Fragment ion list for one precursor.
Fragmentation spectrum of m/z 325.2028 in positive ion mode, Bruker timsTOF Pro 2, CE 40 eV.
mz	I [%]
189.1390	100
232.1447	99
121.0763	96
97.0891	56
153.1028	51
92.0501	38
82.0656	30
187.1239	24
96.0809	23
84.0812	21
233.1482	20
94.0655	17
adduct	[M+H]+
fragments	232.1447 C13H18N3O+, 189.1390 C12H17N2+, 187.1239 C12H15N2+, 153.1028 C8H13N2O+, 121.0763 C7H9N2+, 97.0891 C6H11N+, 92.0501 C6H6N+, 82.0656 C5H8N+
formula	C19H24N4O
smiles	c1cccnc1CN1CCC(NC(=O)Nc2ccccc2)C(C)C1
